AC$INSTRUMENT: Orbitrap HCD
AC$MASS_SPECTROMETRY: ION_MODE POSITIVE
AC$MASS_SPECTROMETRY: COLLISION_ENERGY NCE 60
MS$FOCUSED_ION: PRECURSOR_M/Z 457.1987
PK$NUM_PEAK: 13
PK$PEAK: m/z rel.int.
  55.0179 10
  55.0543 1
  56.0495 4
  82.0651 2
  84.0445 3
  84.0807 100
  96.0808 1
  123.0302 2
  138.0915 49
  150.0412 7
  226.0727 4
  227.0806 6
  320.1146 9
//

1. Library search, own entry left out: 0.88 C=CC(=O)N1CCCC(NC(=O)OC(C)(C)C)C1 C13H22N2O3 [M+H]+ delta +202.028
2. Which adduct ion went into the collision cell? [M+H]+
3. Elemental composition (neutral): C25H24N6O3
4. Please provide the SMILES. c1(-n2c(=O)n(C3CCCN(C(=O)C=C)C3)c3ncnc(N)c32)ccc(Oc2ccccc2)cc1
